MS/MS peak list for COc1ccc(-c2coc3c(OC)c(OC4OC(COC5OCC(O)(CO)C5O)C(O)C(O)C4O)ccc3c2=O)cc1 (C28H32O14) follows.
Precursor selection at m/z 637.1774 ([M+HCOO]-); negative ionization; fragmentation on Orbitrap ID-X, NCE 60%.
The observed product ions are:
239.0342; 9
267.0289; 33
282.0522; 100 C16H10O5-
